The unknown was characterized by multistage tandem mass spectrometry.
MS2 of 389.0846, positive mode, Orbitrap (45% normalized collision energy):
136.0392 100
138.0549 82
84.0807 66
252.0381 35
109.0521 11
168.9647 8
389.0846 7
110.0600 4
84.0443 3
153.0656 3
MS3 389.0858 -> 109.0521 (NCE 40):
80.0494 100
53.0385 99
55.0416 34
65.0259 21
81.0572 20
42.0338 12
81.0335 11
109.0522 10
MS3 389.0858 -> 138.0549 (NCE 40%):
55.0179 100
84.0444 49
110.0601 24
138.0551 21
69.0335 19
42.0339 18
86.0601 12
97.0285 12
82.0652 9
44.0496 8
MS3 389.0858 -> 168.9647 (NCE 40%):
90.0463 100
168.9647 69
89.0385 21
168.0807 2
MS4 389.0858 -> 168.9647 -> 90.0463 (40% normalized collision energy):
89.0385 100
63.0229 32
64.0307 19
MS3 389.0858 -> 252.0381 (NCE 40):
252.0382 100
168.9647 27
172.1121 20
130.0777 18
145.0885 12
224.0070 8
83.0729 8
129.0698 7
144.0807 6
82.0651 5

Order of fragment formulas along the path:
C19H22BrN2O2+ -(C13H15BrNO)-> C6H7NO+
C19H22BrN2O2+ -(C12H14BrN)-> C7H8NO2+
C19H22BrN2O2+ -(C12H16N2O2)-> C7H6Br+ -(Br)-> C7H6+
C19H22BrN2O2+ -(C7H7NO2)-> C12H15BrN+
1. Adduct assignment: [M+H]+
2. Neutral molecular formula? C19H21BrN2O2
3. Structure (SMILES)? Cn1cc(C(=O)N2CCCCC2Cc2ccccc2Br)ccc1=O
